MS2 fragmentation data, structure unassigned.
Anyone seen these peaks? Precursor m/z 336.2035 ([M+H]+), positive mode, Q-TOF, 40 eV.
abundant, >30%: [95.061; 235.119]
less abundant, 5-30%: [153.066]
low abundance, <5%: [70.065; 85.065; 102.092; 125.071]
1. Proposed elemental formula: C16H25N5O3
2. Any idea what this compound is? 2-(methoxymethyl)-N-{1-[(1-methyl-1H-imidazol-2-yl)methyl]-2-oxopiperidin-3-yl}azetidine-1-carboxamide
3. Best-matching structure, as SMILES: COCC1CCN1C(=O)NC1CCCN(Cc2nccn2C)C1=O
